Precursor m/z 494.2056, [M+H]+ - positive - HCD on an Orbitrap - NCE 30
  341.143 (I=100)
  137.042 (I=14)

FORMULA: C26H31N5OS2
SMILES: CSc1ccc(CNC(=O)CSc2nccc(N3CCN(c4cc(C)ccc4C)CC3)n2)cc1
